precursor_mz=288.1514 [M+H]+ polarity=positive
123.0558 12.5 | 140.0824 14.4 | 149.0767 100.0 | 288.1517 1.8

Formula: C16H18FN3O
Groups: amide, benzene ring, pyrazole, aryl fluoride
Smiles: O=C(CCn1cccn1)NC1CCCc2cc(F)ccc21
Instrument: Bruker timsTOF Pro 2
Collision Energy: 20 eV
Ccs: 170.9
